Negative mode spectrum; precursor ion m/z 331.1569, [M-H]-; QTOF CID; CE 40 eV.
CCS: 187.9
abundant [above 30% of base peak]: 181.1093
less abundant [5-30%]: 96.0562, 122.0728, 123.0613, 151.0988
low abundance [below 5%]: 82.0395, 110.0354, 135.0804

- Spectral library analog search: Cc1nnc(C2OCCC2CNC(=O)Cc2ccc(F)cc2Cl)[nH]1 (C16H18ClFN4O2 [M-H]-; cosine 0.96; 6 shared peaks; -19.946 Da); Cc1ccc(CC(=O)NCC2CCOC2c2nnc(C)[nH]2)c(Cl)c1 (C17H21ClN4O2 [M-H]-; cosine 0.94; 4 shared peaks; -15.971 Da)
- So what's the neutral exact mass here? 332.1649
- Assigned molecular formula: C17H21FN4O2
- PRECURSOR_FORMULA: C17H20FN4O2-
- Predicted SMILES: C1CC(CNC(=O)Cc2cc(C)ccc2F)C(c2nnc(C)[nH]2)O1
